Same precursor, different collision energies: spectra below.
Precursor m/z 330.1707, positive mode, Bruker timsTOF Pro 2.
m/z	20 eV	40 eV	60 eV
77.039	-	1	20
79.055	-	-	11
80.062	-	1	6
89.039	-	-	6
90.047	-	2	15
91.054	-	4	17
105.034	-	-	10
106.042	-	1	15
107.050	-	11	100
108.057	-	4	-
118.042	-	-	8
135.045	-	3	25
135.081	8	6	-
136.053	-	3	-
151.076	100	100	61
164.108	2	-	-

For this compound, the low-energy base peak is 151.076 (C9H11O2+) and the high-energy base peak is 107.050 (C7H7O+).
ADDUCT	[M+H]+
FRAGMENTS	151.076 C9H11O2+, 135.045 C8H7O2+, 107.050 C7H7O+, 106.042 C7H6O+, 91.054 C7H7+, 90.047 C7H6+, 79.055 C6H7+, 77.039 C6H5+
FORMULA	C19H23NO4
SMILES	c1cccc(OC(CC)C(=O)NCc2ccc(OC)c(OC)c2)c1
